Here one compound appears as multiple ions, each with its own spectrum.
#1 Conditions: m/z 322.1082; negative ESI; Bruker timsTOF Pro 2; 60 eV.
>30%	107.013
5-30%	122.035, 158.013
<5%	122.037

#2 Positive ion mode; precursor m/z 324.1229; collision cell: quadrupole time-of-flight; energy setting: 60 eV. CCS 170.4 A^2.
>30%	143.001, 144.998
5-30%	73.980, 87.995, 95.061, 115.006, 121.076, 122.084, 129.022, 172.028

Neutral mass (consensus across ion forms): 323.1155 from 322.1082 as [M-H]-, 323.1156 from 324.1229 as [M+H]+
FORMULA	C14H18ClN5O2
FRAGMENTS	from the [M-H]- precursor, 158.013 C5H5ClN3O-; 122.035 C5H4N3O-
SMILES	COc1ncc(Cl)c(NCC2CCOC2c2ccnn2C)n1
